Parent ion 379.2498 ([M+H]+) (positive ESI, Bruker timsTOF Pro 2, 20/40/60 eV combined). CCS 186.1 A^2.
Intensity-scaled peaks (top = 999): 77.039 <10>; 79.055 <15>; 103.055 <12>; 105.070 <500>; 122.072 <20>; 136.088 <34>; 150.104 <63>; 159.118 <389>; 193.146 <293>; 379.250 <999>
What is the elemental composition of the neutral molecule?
C23H30N4O
Structure, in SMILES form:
Cc1cccc(C2(C(=O)N3CCCN(c4ccc(C)nn4)CC3)CCCC2)c1
